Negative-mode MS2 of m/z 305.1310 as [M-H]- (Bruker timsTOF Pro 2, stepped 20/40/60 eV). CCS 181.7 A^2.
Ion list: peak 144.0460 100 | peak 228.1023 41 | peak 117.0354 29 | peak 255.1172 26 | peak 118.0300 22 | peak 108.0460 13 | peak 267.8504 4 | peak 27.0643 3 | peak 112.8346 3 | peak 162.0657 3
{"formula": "C16H19FN2O3", "groups": "amide; lactam; benzene ring; aryl fluoride", "smiles": "CC1CC(=O)NC(C(=O)NC2(c3ccccc3F)COC2)C1", "name": "rac-(2R,4R)-N-[3-(2-fluorophenyl)oxetan-3-yl]-4-methyl-6-oxopiperidine-2-carboxamide"}
